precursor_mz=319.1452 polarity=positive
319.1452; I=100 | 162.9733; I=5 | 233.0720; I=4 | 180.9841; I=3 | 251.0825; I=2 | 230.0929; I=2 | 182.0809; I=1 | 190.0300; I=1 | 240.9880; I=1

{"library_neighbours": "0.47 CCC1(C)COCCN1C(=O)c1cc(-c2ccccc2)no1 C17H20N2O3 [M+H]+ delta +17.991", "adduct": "[M+H]+", "neutral_mass": "318.1380", "formula": "C17H19FN2O3", "precursor_ion": "C17H20FN2O3+", "fragments": "233.0720 C12H10FN2O2+", "smiles": "Fc1ccc2[nH]c(=O)cc(C(=O)N3CCOCC3(C)CC)c2c1", "instrument": "Orbitrap ID-X", "collision_energy": "NCE 20%"}
